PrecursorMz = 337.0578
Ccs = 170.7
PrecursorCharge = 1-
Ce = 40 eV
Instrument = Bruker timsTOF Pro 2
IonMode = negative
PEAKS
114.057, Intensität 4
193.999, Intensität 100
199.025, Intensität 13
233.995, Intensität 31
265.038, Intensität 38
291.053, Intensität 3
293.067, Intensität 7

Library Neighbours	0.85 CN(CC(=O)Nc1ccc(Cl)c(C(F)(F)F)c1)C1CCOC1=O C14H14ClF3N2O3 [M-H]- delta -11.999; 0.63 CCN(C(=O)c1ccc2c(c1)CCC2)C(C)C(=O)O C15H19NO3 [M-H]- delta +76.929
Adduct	[M-H]-
Formula	C13H14ClF3N2O3
Precursor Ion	C13H13ClF3N2O3-
Fragments	293.067 C12H13ClF3N2O-; 233.995 C9H4ClF3NO-; 193.999 C7H4ClF3N-; 114.057 C5H8NO2-
Neutral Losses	CO2 (carbon dioxide) to 293.067
Smiles	CC(C(=O)O)N(C)CC(=O)Nc1ccc(Cl)c(C(F)(F)F)c1
Name	2-[({[4-chloro-3-(trifluoromethyl)phenyl]carbamoyl}methyl)(methyl)amino]propanoic acid
